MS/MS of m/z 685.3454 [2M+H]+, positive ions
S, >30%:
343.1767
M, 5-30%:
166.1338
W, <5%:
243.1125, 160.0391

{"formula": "C18H22N4O3", "smiles": "C1CN(C(=O)c2cccc3oc(C)nc23)CCC1N1CCCNC1=O", "name": "1-[1-(2-methyl-1,3-benzoxazole-4-carbonyl)piperidin-4-yl]-1,3-diazinan-2-one", "instrument": "Bruker timsTOF Pro 2", "collision_energy": "40 eV", "ccs": "249.8"}
